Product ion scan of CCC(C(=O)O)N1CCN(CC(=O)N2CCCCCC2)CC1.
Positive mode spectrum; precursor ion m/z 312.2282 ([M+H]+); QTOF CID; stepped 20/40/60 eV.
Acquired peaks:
312.2289 100 C16H30N3O3+
98.0856 52 C5H10N2+
185.1295 33 C9H17N2O2+
266.2235 9 C15H28N3O+
139.1240 5 C8H15N2+
83.0614 5 C4H7N2+
141.1398 4 C8H17N2+
97.0769 4 C5H9N2+
Collision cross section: 180.3
